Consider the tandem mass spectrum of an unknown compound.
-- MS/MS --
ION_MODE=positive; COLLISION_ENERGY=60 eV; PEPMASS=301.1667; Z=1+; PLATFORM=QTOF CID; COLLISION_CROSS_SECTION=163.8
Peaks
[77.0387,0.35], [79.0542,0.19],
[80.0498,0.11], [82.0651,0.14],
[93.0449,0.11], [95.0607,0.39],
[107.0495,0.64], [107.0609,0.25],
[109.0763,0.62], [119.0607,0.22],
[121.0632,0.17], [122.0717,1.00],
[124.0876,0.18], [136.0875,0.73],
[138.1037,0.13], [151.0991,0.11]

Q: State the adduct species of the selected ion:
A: [M+H]+
Q: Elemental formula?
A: C16H20N4O2
Q: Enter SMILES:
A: CN(Cc1cnc(N(C)C)nc1)C(=O)Cc1ccccc1O
Q: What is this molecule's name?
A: N-{[2-(dimethylamino)pyrimidin-5-yl]methyl}-2-(2-hydroxyphenyl)-N-methylacetamide
